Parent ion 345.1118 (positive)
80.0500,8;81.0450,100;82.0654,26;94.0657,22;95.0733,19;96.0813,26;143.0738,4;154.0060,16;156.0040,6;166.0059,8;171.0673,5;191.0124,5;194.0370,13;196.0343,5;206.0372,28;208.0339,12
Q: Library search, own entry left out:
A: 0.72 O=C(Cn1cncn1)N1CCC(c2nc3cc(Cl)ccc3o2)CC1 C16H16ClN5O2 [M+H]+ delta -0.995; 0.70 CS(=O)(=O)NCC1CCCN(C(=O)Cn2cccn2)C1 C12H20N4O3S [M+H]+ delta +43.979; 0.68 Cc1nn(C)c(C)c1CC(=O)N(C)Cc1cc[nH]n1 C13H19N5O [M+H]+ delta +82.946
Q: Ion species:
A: [M+H]+
Q: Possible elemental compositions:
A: C14H26ClFO2S2 (-0.4 ppm), C17H17ClN4O2 (+1.5 ppm), C16H17N4O3P (+2.0 ppm), C12H22FO8P (+2.6 ppm), C13H13ClN10 (+9.3 ppm); 92 CHNOPSFCl formulas within 10 ppm
Q: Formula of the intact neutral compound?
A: C17H17ClN4O2
Q: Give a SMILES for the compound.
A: O=C(Cn1cccn1)N1CCC(c2nc3cc(Cl)ccc3o2)CC1
Q: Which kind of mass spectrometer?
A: Bruker timsTOF Pro 2
Q: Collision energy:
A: 60 eV
Q: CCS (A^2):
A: 175.1
